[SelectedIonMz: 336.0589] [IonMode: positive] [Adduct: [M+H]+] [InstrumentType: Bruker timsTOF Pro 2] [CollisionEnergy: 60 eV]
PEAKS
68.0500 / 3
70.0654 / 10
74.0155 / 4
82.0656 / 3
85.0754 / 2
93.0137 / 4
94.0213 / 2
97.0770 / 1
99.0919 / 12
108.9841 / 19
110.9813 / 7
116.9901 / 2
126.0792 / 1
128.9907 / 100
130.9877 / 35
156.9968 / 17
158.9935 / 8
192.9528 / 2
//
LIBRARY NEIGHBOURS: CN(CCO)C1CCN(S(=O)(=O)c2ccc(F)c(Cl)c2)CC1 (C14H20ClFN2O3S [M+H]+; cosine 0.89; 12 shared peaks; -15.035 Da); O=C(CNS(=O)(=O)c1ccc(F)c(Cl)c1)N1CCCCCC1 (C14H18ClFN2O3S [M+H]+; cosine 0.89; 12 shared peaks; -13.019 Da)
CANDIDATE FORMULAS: C12H15ClFN3O3S (+2.9 ppm), C8H19FN3O4PS2 (-6.7 ppm), C9H11ClFN7O4 (-8.6 ppm), C8H11F2N9S2 (-9.2 ppm); 96 CHNOPSFCl formulas within 10 ppm
FORMULA: C12H15ClFN3O3S
FRAGMENTS: 128.9907 C6H3ClF+, 108.9841 C6H2Cl+, 99.0919 C5H11N2+, 93.0137 C6H2F+, 70.0654 C4H8N+
SMILES: NC(=O)N1CCCN(S(=O)(=O)c2cc(F)ccc2Cl)CC1
